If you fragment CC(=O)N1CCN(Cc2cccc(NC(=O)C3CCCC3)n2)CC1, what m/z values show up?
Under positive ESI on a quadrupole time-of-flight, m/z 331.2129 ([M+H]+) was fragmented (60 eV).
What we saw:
107.0608 ... 100 = C6H7N2+
80.0496 ... 67 = C5H6N+
109.0763 ... 25 = C6H9N2+
69.0700 ... 20 = C5H9+
95.0607 ... 20 = C5H7N2+
112.0765 ... 16 = C6H10NO+
150.1033 ... 16 = C8H12N3+
193.1454 ... 15 = C10H17N4+
92.0499 ... 15 = C6H6N+
99.0922 ... 14 = C5H11N2+
84.0682 ... 10 = C4H8N2+
70.0654 ... 9 = C4H8N+
Ion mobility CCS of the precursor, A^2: 183.8
